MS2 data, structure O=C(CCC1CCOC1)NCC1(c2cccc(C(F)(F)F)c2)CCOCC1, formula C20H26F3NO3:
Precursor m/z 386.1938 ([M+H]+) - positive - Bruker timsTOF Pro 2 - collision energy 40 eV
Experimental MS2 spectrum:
81.071 30
83.050 100
159.042 45
197.058 32
199.073 28
225.090 31
243.100 36
260.127 23
